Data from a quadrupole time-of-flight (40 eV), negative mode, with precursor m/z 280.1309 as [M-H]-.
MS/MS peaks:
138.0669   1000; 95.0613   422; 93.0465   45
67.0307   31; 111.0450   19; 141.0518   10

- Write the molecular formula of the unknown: C13H19N3O4
- Structure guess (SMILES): O=C(O)CC1(NC(=O)c2ccn(CC)n2)CCOCC1
